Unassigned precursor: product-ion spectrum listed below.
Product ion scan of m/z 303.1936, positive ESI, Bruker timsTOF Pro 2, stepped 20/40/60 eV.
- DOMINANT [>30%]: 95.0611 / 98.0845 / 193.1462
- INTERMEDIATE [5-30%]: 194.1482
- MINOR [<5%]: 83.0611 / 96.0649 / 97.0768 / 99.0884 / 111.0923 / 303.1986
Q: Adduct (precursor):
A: [M+H]+
Q: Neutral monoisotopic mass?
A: 302.1855
Q: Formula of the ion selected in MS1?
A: C15H23N6O+
Q: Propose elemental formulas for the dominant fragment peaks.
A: 193.1462 C10H17N4+, 98.0845 C5H10N2+, 95.0611 C5H7N2+
Q: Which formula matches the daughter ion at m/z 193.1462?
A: C10H17N4+
Q: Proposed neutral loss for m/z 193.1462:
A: C5H6N2O
Q: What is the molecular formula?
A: C15H22N6O
Q: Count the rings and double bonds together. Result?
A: 8
Q: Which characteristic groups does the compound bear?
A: tertiary amine; piperazine; pyrazole
Q: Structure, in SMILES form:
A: CN1CCN(Cc2ccnn2C)CC1c1nc(C2CC2)no1
